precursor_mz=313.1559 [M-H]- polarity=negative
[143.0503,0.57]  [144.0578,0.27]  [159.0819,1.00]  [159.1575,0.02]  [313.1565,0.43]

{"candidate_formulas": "C18H22N2O3 (+0.4 ppm), C16H24F2N2S (+1.1 ppm), C17H27ClO3 (-5.4 ppm), C14H18N8O (+9.0 ppm), C13H28F2N2S2 (-9.6 ppm); 36 CHNOPSFCl formulas within 10 ppm", "formula": "C18H22N2O3", "fragments": "159.0819 C11H11O-; 144.0578 C10H8O-; 143.0503 C10H7O-", "smiles": "CC(C)c1ccc2occ(C(=O)NC3CCC(=O)N(C)C3)c2c1", "instrument": "Bruker timsTOF Pro 2", "collision_energy": "20/40/60 eV combined", "ccs": "182.7"}
